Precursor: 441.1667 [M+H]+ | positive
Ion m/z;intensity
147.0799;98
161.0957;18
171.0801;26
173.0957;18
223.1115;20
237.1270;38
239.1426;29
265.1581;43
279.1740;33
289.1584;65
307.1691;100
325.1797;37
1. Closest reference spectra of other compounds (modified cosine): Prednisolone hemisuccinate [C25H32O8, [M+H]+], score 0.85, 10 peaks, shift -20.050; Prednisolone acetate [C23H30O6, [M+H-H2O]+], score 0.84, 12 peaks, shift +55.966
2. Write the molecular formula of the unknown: C21H29O8P
3. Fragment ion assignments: 325.1797 C21H25O3+, 307.1691 C21H23O2+, 289.1584 C21H21O+, 279.1740 C20H23O+, 265.1581 C19H21O+, 239.1426 C17H19O+, 237.1270 C17H17O+, 147.0799 C10H11O+
4. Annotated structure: O=C(COP(=O)(O)O)C1(O)CCC2C3CCC4=CC(=O)C=CC4(C)C3C(O)CC21C
5. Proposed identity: Prednisolone phosphate
6. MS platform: Orbitrap ID-X
7. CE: NCE 20%
